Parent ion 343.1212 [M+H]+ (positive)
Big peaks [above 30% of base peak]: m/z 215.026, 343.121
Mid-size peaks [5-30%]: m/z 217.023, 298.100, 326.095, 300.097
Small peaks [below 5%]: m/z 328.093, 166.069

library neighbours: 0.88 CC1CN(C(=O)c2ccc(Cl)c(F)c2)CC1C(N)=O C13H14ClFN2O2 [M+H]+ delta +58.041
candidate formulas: C19H19ClN2O2 (+1.2 ppm), C10H20F5N2O3P (+2.2 ppm), C20H14N4O2 (+6.6 ppm), C20H22OS2 (+7.9 ppm); 74 CHNOPSFCl formulas within 10 ppm
formula: C19H19ClN2O2
fragments: 326.095 C19H17ClNO2+, 298.100 C18H17ClNO+, 215.026 C13H8ClO+
smiles: NC(=O)C1CCN(C(=O)c2cc(-c3ccccc3)ccc2Cl)CC1
name: 1-{4-chloro-[1,1'-biphenyl]-3-carbonyl}piperidine-4-carboxamide
instrument: Bruker timsTOF Pro 2
collision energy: 20 eV
ccs: 182.1
